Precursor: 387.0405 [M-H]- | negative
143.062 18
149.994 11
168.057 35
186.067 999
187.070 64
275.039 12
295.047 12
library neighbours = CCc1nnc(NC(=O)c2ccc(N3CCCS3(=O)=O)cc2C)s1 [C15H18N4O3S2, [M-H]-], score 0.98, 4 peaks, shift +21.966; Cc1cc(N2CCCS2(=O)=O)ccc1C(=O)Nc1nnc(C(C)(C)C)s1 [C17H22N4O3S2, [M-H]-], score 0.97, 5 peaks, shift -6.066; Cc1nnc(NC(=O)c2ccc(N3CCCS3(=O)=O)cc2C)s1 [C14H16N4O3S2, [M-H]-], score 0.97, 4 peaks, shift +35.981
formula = C14H14F2N4O3S2
precursor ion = C14H13F2N4O3S2-
smiles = Cc1cc(N2CCCS2(=O)=O)ccc1C(=O)Nc1nnc(C(F)F)s1
instrument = Bruker timsTOF Pro 2
collision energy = 60 eV
ccs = 191.9
